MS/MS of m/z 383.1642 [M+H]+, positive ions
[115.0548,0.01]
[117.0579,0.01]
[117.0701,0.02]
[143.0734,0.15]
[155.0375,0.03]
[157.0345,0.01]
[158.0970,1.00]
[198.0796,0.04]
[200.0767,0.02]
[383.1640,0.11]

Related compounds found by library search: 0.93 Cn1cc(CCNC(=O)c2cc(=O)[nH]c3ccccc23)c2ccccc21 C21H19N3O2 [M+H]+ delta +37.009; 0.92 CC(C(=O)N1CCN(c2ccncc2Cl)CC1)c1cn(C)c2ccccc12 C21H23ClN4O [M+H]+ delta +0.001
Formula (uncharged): C21H23ClN4O
Interpreted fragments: 198.0796 C9H13ClN3+; 158.0970 C11H12N+; 143.0734 C10H9N+
SMILES: CC(C(=O)N1CCN(c2ccc(Cl)cn2)CC1)c1cn(C)c2ccccc12
Compound: 1-[4-(5-chloropyridin-2-yl)piperazin-1-yl]-2-(1-methyl-1H-indol-3-yl)propan-1-one
Instrument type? Bruker timsTOF Pro 2
Which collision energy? 20/40/60 eV combined
Collision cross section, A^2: 180.6
